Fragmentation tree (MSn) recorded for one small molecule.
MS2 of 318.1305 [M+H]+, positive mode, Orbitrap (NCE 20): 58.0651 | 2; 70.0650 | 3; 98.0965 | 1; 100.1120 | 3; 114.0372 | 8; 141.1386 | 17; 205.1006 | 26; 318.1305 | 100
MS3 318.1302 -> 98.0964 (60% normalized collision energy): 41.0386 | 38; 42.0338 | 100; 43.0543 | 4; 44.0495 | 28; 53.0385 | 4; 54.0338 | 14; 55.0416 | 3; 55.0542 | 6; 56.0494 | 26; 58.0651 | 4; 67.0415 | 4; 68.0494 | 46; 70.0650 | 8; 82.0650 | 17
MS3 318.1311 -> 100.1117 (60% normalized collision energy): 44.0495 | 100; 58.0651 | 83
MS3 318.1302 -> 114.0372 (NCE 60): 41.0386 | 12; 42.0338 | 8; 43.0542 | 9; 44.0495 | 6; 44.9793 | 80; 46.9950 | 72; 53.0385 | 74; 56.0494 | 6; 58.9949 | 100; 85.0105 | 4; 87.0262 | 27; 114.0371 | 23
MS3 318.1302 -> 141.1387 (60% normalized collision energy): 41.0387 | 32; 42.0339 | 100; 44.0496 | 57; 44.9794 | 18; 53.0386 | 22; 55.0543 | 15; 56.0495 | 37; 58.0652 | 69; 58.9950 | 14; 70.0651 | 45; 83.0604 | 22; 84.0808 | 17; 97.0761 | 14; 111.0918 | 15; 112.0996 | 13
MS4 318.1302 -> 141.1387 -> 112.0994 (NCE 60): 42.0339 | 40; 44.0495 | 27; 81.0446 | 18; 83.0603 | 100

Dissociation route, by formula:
C13H24N3O2S2+ -(C7H12N2O2S2)-> C6H12N+
C13H24N3O2S2+ -(C7H10N2O2S2)-> C6H14N+
C13H24N3O2S2+ -(C8H16N2O2S)-> C5H8NS+
C13H24N3O2S2+ -(C5H7NO2S2)-> C8H17N2+ -(C2H5)-> C6H12N2+
1. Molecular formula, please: C13H23N3O2S2
2. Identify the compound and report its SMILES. CCC1CN(C)CCCN1S(=O)(=O)c1nc(C)c(C)s1
